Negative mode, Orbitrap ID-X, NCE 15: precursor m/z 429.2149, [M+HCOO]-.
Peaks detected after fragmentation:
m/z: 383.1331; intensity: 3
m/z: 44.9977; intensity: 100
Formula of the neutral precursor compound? C21H28N4O3
Candidate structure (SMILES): O=C(c1ccc(CNC2CC(Cn3cccn3)CC2O)cc1)N1CCOCC1
